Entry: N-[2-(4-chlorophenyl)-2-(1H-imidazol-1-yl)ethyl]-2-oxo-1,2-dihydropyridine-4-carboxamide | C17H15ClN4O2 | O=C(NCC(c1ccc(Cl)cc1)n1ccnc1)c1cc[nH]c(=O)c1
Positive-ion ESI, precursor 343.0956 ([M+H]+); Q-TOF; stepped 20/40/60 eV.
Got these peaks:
dominant (> 30 %): 69.0455 [C3H5N2+]; 94.0294 [C5H4NO+]; 122.0242 [C6H4NO2+]; 275.0584 [C14H12ClN2O2+] | intermediate (5–30 %): 66.0348 [C4H4N+] | minor (≤ 5 %): 67.0189; 150.0426; 247.0637 [C13H12ClN2O+]; 258.0321 [C14H9ClNO2+]; 343.0970 [C17H16ClN4O2+]
Collision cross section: 187.4
